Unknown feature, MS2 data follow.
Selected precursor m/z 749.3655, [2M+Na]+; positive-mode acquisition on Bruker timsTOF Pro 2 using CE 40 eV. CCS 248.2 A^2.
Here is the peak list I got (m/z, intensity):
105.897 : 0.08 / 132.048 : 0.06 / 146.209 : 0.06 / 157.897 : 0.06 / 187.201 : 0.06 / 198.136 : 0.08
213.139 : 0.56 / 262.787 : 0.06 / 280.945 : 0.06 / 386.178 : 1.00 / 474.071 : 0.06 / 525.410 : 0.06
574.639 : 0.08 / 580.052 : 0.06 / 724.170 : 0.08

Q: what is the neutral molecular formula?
C18H23F2N5O
Structure, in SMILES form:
O=C(NCc1nccn1C(F)F)NC1CCCN(Cc2ccccc2)C1
Identify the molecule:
1-(1-benzylpiperidin-3-yl)-3-{[1-(difluoromethyl)-1H-imidazol-2-yl]methyl}urea
